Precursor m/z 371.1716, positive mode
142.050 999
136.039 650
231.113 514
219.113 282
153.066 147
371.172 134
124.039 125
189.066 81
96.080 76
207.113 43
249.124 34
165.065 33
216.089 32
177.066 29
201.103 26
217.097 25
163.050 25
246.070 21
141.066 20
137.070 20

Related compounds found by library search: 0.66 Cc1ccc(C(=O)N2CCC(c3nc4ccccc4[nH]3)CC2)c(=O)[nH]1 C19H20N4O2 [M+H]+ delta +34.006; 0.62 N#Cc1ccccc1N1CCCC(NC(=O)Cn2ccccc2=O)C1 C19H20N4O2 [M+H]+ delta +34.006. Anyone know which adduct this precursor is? [M+H]+. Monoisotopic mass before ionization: 370.1641. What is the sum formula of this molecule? C19H22N4O4. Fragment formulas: 231.113 C13H15N2O2+, 219.113 C12H15N2O2+, 136.039 C7H6NO2+. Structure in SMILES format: Cc1nc(C(=O)N2CC3(CCN(C(=O)c4ccn(C)c(=O)c4)C3)C2)c(C)o1. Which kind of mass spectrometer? Orbitrap ID-X. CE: 30% (normalized).
